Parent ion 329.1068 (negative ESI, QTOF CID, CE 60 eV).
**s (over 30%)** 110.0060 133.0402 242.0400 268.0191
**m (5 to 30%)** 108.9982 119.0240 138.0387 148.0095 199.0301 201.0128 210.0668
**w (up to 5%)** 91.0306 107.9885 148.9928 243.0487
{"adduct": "[M-H]-", "neutral_mass": "330.1150", "formula": "C16H18N4O2S", "smiles": "CCSc1ccc(C(=O)Nc2cccc(NC(=O)NC)c2)cn1", "name": "6-(ethylsulfanyl)-N-{3-[(methylcarbamoyl)amino]phenyl}pyridine-3-carboxamide"}
